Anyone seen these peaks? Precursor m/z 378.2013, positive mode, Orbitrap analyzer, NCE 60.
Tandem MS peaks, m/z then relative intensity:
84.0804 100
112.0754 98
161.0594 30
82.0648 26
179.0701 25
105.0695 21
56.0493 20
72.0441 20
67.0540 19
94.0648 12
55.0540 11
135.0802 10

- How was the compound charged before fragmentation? [M+H]+
- Precursor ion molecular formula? C19H28N3O5+
- Assign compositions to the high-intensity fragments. 161.0594 C10H9O2+; 112.0754 C6H10NO+; 84.0804 C5H10N+
- m/z 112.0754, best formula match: C6H10NO+
- Give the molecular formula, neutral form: C19H27N3O5
- Note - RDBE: 8
- What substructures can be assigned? carboxylic acid; amide; methoxy; urea; benzene ring; piperidine
- Canonical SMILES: c1c(C(=O)O)ccc(CCNC(=O)C2CCN(C(=O)N(C)C)CC2)c1OC
